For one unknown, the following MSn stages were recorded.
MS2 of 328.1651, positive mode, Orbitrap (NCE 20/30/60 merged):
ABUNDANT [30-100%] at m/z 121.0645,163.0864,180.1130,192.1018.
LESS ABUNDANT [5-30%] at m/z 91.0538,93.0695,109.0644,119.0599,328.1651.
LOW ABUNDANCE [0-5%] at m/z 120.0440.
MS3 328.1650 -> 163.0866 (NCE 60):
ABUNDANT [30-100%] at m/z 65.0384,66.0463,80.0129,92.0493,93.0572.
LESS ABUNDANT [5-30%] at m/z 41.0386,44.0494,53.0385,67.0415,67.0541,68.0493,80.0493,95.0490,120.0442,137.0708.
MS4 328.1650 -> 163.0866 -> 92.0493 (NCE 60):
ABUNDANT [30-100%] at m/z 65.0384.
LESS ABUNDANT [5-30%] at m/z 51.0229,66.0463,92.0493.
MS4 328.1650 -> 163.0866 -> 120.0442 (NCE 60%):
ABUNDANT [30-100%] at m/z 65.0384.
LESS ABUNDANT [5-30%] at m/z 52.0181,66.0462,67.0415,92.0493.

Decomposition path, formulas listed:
C18H22N3O3+ -(C9H11NO2)-> C9H11N2O+ -(C2H5N)-> C7H6NO+
adduct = [M+H]+
formula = C18H21N3O3
smiles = COc1ccccc1CC(=O)NCCn1nc(C2CC2)ccc1=O
